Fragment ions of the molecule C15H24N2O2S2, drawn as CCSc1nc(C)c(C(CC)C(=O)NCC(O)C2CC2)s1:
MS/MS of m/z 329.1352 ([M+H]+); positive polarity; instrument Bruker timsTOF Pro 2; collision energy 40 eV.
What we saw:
tall (above 30% of base peak): [172.0256 [C7H10NS2+], 200.0572 [C9H14NS2+]]
medium (5-30%): [113.0427, 158.0102 [C6H8NS2+], 186.0414 [C8H12NS2+], 329.1365 [C15H25N2O2S2+]]
short (below 5%): [96.0817 [C6H10N+], 139.0458 [C7H9NS+], 143.9943 [C5H6NS2+], 200.0205 [C8H10NOS2+], 217.0474 [C8H13N2OS2+], 285.0729 [C12H17N2O2S2+]]
Ion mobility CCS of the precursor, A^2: 184.6
